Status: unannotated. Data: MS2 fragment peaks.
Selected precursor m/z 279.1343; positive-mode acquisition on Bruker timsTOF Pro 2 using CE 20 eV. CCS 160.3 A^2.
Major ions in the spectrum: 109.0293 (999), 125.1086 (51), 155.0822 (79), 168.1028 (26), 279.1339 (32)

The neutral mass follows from [M+H]+ as 279.1343 - 1.0073 = 278.1270 Da.
The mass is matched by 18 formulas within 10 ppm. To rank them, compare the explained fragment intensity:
C14H18N2O4 +1.3 ppm, 100%
C8H19N6O3P +5.0 ppm, 100%
C13H21F2O2P +8.3 ppm, 87%
C11H19FN2O5 -2.8 ppm, 13%
Fragment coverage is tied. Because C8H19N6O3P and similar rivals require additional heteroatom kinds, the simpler C14H18N2O4 is chosen (+1.3 ppm; RDBE 7).
The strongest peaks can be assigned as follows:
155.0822 C7H11N2O2+, loss of C7H8O2
125.1086 C7H13N2+, loss of C7H6O4
109.0293 C6H5O2+, loss of C8H14N2O2
Structure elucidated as C1C(=O)N(C)C(=O)C1N(CCC)C(=O)c1ccc(C)o1; its formula is C14H18N2O4.
Remember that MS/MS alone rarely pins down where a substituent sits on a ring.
